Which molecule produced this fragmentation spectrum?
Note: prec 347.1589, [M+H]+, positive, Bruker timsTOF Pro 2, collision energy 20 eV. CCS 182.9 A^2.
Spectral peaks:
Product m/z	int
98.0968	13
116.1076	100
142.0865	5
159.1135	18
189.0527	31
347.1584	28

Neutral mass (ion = [M+H]+): 347.1589 - 1.0073 = 346.1516 Da.
65 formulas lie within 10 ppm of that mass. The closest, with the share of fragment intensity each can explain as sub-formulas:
C16H21F3N2O3 +3.5 ppm, 100%
C18H22N2O5 -3.6 ppm, 100%
C14H18N8O3 +4.2 ppm, 100%
C14H26N4O2S2 +5.5 ppm, 100%
C18H22N2O5 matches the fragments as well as C16H21F3N2O3; still, the formula is C16H21F3N2O3 (+3.5 ppm, RDBE 6).
Key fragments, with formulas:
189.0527 C9H8F3O+, loss of C7H14N2O2
159.1135 C7H15N2O2+, loss of C9H7F3O
142.0865 C7H12NO2+, loss of C9H10F3NO
116.1076 C6H14NO+, loss of C10H8F3NO2
98.0968 C6H12N+, loss of C10H10F3NO3
Assigned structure CC1CN(C(=O)NC(C)c2ccc(OC(F)(F)F)cc2)CC(C)O1; molecular formula C16H21F3N2O3.
